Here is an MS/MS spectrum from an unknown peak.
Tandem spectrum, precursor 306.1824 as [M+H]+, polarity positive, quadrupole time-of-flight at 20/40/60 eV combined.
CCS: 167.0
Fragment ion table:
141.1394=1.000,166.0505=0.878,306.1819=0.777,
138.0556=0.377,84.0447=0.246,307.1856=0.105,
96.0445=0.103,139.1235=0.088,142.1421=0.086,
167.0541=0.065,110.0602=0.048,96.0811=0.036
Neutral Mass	305.1739
Precursor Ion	C16H24N3O3+
Fragments	166.0505 C8H8NO3+, 141.1394 C8H17N2+, 138.0556 C7H8NO2+, 96.0445 C5H6NO+, 84.0447 C4H6NO+
Formula	C16H23N3O3
Rdbe	7
Groups	amide; tertiary amine; pyridine; pyrrolidine
Smiles	Cc1cc(O)cc(=O)n1CC(=O)N1CC2CN(C)CC2(C)C1
